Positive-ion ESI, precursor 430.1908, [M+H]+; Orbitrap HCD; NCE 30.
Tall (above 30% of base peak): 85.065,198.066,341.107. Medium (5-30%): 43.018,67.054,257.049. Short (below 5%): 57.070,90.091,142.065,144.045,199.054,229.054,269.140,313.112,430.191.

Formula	C21H27N5O3S
Precursor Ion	C21H28N5O3S+
Fragments	341.107 C17H17N4O2S+; 257.049 C12H9N4OS+; 85.065 C5H9O+
Diagnostic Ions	57.070 = butyl cation
Smiles	COCCCNC(=O)CSc1nnc(-c2c[nH]c3ccccc23)n1CC1CCCO1
